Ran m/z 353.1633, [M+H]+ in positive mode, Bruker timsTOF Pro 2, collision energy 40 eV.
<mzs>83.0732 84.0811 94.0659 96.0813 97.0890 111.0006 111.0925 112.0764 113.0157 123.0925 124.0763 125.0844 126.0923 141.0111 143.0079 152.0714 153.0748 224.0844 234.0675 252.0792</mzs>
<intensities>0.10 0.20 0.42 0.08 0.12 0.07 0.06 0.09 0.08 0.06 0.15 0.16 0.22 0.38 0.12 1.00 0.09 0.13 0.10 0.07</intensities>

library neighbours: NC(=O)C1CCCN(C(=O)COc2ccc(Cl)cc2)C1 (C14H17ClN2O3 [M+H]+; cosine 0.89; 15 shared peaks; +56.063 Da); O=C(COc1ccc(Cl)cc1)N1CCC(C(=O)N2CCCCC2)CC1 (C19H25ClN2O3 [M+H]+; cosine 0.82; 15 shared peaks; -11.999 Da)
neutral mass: 352.1554
candidate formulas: C18H25ClN2O3 (+1.9 ppm), C16H27ClF2N2S (+2.5 ppm), C12H26ClN6O2P (+4.8 ppm), C21H21FN2O2 (-7.6 ppm); 60 CHNOPSFCl formulas within 10 ppm
formula: C18H25ClN2O3
fragments: 224.0844 C12H15ClNO+, 152.0714 C8H10NO2+, 141.0111 C7H6ClO+, 126.0923 C7H12NO+, 125.0844 C7H11NO+, 124.0763 C7H10NO+, 94.0659 C6H8N+, 84.0811 C5H10N+
diagnostic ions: 84.0811 = tetrahydropyridinium (piperidine type)
groups: amide; benzene ring; piperidine; aryl chloride
smiles: CC(C)CNC(=O)C1CCCN(C(=O)COc2ccc(Cl)cc2)C1
